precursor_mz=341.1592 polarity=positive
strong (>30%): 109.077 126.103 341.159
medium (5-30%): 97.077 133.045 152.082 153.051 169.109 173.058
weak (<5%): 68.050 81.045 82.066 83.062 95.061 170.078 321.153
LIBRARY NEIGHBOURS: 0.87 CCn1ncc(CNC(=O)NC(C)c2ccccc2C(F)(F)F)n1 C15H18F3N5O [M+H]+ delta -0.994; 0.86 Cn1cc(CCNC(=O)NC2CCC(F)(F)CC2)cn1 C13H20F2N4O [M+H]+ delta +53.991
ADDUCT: [M+H]+
FORMULA: C16H19F3N4O
GROUPS: urea, benzene ring, pyrazole, trifluoromethyl
NAME: 3-[2-(1-methyl-1H-pyrazol-5-yl)ethyl]-1-[(1R)-1-[4-(trifluoromethyl)phenyl]ethyl]urea
SMILES: CC(NC(=O)NCCc1ccnn1C)c1ccc(C(F)(F)F)cc1
INSTRUMENT: Bruker timsTOF Pro 2
COLLISION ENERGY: 20/40/60 eV combined
CCS: 168.3
